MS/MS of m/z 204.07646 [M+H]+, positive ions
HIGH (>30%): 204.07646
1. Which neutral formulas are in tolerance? C10H9N3O2 (-1.4 ppm), C7H13ClF3N (+1.6 ppm), C5H10ClN7 (+2.8 ppm); 4 CHNOPSFCl formulas within 5 ppm
2. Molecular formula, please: C10H9N3O2
3. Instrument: Orbitrap ID-X
4. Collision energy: NCE 20
